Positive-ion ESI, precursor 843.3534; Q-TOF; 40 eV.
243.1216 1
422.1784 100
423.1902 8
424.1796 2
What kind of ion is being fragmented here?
[2M+H]+
Formula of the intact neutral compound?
C20H22F3N5O2
Double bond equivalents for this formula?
11
